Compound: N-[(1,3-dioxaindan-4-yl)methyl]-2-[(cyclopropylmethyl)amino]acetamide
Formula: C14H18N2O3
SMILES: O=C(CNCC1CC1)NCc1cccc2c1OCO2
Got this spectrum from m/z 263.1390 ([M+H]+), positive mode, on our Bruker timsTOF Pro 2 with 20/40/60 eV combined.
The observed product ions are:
77.038:15 [C6H5+]
79.054:6 [C6H7+]
84.081:17 [C5H10N+]
105.034:5 [C7H5O+]
135.045:100 [C8H7O2+]
152.071:5 [C8H10NO2+]
189.091:7
209.093:13 [C10H13N2O3+]
263.139:11 [C14H19N2O3+]
